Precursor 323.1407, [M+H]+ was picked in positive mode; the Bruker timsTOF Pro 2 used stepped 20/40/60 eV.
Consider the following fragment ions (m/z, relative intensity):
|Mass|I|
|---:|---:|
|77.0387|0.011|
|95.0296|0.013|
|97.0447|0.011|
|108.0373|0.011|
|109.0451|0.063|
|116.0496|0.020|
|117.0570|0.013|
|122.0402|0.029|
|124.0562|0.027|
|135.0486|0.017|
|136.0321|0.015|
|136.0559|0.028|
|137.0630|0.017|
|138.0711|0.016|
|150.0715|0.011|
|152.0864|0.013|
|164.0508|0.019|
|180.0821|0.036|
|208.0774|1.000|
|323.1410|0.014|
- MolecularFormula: C16H19FN2O4
- Hallmark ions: 109.0451 = fluorobenzyl
- Putative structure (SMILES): O=C(O)C1CCCN1C(=O)c1ccc(N2CCOCC2)c(F)c1
